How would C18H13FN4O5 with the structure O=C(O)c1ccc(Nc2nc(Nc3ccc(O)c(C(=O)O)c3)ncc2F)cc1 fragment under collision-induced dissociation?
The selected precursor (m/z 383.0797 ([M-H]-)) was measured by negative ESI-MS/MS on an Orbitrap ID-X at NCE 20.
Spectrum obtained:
Major (> 30 %): 339.0876 [C17H12FN4O3-] 383.0773 [C18H12FN4O5-] | Moderate (5–30 %): 295.0981 [C16H12FN4O-] 321.0775 [C17H10FN4O2-] | Minor (≤ 5 %): 133.0399 365.0670 [C18H10FN4O4-]
